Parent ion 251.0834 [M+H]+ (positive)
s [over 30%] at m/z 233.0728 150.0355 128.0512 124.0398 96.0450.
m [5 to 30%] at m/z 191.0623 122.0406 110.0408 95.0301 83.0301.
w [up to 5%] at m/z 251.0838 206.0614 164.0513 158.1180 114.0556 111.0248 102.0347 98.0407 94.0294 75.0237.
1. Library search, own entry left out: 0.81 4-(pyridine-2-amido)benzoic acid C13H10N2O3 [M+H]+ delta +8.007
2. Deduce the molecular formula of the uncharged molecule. C12H11FN2O3
3. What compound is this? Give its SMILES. Cc1cc(CC(=O)Nc2cc(F)ccc2O)no1
4. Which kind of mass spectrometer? Bruker timsTOF Pro 2
5. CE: stepped 20/40/60 eV
6. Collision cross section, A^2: 155.1
